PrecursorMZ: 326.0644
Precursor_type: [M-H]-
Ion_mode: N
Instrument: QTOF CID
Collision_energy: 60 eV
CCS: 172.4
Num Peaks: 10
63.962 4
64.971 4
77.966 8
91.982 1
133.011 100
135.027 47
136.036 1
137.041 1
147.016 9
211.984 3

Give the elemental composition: C13H17N3O3S2. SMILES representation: CCNC(=O)NCCNS(=O)(=O)c1csc2ccccc12.
